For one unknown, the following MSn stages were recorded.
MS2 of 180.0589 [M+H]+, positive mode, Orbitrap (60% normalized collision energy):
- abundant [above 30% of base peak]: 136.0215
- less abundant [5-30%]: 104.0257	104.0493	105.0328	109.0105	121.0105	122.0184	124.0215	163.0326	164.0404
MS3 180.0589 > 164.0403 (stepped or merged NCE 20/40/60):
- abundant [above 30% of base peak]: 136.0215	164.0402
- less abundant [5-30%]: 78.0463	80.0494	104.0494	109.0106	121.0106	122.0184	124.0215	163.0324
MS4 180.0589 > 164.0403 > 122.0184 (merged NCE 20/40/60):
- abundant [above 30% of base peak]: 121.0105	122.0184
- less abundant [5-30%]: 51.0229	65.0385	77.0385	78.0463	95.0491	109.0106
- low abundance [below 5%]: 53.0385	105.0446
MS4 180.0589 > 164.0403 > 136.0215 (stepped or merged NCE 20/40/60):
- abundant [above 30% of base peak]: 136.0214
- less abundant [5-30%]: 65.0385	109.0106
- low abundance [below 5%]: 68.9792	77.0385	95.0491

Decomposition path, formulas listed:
C8H10N3S+ -(H2N)-> C8H8N2S+ -(CH2N2)-> C7H6S+
C8H10N3S+ -(H2N)-> C8H8N2S+ -(CH2N)-> C7H6NS+
Write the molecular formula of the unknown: C8H9N3S. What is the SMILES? Cn1c(=NN)sc2ccccc21. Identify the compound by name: Besthorn's hydrazone.
